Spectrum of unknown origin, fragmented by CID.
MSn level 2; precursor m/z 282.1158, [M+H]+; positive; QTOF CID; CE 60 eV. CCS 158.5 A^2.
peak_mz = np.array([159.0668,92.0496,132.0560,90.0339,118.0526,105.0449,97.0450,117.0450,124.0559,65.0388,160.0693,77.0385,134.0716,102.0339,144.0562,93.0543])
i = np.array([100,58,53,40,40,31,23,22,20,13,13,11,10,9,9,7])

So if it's [M+H]+, the molecule itself is 282.1158 - 1.0073 = 281.1085 Da.
For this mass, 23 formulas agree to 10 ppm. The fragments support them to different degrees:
C12H13F2N5O -1.0 ppm, 98%
C15H12FN5 +3.0 ppm, 98%
C12H16FN5S -9.0 ppm, 98%
Candidate C15H12FN5 preferred (+3.0 ppm, RDBE 12); candidates such as C12H13F2N5O achieve the same coverage only with more heteroatom kinds.
Assigned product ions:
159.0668 C8H7N4+, loss of C7H6FN
144.0562 C8H6N3+, loss of C7H7FN2
124.0559 C7H7FN+, loss of C8H6N4
117.0450 C7H5N2+, loss of C8H8FN3
102.0339 C7H4N+, loss of C8H9FN4
97.0450 C6H6F+, loss of C9H7N5
77.0385 C6H5+, loss of C9H8FN5; phenyl
We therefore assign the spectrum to NC1=Nc2nc3ccccc3n2C(c2ccccc2F)N1, a compound of formula C15H12FN5.
